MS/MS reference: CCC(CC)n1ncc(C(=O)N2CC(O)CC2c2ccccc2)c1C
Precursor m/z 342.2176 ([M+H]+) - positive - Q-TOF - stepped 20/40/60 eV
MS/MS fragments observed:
<peak_mz>82.0296 105.0706 109.0402 129.0703 146.0976 179.1189 272.1402 342.2183</peak_mz>
<RelativeIntensity>2 5 100 9 6 36 34 100</RelativeIntensity>
CCS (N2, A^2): 264.4
